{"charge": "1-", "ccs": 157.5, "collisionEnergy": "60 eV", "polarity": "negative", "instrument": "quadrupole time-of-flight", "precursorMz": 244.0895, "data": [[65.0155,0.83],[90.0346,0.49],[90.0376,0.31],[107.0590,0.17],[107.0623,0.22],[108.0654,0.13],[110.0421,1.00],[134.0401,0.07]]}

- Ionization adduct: [M-H]-
- Identify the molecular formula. C13H12FN3O
- Name: 5-cyclopropyl-N-(3-fluorophenyl)-1H-pyrazole-3-carboxamide
- Please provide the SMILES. O=C(Nc1cccc(F)c1)c1cc(C2CC2)[nH]n1
